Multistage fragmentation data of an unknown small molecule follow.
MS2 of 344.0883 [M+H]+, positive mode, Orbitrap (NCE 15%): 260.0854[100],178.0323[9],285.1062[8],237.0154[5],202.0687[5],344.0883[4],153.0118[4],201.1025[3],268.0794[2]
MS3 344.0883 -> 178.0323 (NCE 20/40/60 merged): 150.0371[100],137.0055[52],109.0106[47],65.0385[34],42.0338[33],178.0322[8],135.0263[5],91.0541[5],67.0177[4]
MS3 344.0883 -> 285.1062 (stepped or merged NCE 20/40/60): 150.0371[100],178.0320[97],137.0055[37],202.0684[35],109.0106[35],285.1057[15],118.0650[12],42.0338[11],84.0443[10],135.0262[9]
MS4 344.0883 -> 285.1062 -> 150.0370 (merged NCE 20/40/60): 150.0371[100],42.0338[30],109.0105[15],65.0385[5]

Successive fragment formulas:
C17H18N3OS2+ -(C8H10N2S)-> C9H8NOS+
C17H18N3OS2+ -(CHNS)-> C16H17N2OS+ -(C8H9NO)-> C8H8NS+
Formula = C17H17N3OS2
Smiles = CC1=C(C(=O)Nc2ccccc2C)C(c2cccs2)NC(=S)N1
